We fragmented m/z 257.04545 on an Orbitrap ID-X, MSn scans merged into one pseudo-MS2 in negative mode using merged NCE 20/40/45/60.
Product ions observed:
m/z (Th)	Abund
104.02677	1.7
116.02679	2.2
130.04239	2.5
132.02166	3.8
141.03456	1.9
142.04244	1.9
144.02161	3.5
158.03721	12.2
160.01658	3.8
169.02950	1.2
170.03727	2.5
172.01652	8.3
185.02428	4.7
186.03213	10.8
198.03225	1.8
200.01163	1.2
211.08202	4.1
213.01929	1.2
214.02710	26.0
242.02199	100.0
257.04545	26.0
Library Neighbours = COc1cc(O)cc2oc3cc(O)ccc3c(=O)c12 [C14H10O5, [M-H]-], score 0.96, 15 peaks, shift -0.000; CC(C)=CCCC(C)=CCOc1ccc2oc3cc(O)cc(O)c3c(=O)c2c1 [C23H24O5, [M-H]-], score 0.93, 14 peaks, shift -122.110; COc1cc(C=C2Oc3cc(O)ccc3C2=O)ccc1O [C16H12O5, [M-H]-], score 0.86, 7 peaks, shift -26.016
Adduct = [M-H]-
Candidate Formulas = C14H10O5 (-0.4 ppm), C12H12F2O2S (+0.5 ppm), C9H11ClN4O3 (+2.9 ppm), C15H14S2 (-3.7 ppm), C11H11FO6 (-4.8 ppm); 19 CHNOPSFCl formulas within 5 ppm
Formula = C14H10O5
Fragments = 242.02199 C13H6O5-, 214.02710 C12H6O4-
Neutral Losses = CH3 (a methyl radical) to 242.02199
Rdbe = 10
Name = Gentisin
Smiles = COc1cc(O)c2c(=O)c3cc(O)ccc3oc2c1
Reported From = Gentiana lutea, Calophyllum teysmannii and 5 more
